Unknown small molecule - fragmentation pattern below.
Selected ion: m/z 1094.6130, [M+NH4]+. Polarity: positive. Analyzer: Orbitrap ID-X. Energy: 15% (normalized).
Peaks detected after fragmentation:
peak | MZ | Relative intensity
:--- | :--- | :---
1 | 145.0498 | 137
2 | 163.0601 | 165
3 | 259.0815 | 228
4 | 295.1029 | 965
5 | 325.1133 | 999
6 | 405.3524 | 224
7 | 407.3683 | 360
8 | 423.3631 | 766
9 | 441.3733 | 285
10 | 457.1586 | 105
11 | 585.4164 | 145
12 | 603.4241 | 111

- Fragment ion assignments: 325.1133 C12H21O10+; 295.1029 C11H19O9+; 259.0815 C11H15O7+
- Which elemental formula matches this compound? C53H88O22
- Double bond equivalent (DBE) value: 10
- Chemical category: Lipids and lipid-like molecules > Prenol lipids > Terpene glycosides
- Biosynthetic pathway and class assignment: Terpenoids > Triterpenoids > Oleanane triterpenoids
- Translate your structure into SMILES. CC1(C)CCC2(COC3OC(CO)C(O)C(O)C3O)C(O)CC3(C)C(=CCC4C5(C)CCC(OC6OC(COC7OC(COC8OCC(O)C(O)C8O)C(O)C(O)C7O)C(O)C(O)C6O)C(C)(C)C5CCC43C)C2C1
- Known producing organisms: Gymnema sylvestre
